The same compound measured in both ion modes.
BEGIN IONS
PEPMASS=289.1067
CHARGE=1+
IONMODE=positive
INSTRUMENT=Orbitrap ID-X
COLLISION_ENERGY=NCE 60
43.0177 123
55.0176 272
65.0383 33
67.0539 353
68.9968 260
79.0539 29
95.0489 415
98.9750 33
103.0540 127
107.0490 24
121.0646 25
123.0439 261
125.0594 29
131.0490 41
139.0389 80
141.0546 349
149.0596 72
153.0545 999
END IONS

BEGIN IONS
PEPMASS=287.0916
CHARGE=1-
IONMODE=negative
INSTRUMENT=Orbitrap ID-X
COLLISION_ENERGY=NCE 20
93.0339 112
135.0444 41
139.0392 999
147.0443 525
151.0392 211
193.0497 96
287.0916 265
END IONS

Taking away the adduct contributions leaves 288.0994 from 289.1067 as [M+H]+, 288.0989 from 287.0916 as [M-H]-.
Formula	C16H16O5
Fragments	from the [M-H]- precursor, 193.0497 C10H9O4-; 151.0392 C8H7O3-; 147.0443 C9H7O2-; 139.0392 C7H7O3-; 93.0339 C6H5O-
Np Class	Shikimates and Phenylpropanoids; Flavonoids
Smiles	COc1cc(O)cc(O)c1CCC(=O)c1ccc(O)cc1
Name	Loureirin D
Reported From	Dracaena cochinchinensis
